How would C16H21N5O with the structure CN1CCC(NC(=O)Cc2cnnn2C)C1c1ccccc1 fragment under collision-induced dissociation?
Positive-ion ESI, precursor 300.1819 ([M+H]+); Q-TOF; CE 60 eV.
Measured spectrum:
(77.039) 13 / (91.055) 85 / (103.055) 11 / (115.055) 100 / (117.067) 54 / (127.055) 17 / (128.061) 50 / (129.069) 19 / (130.067) 14 / (143.074) 38 / (144.081) 28 / (158.097) 25
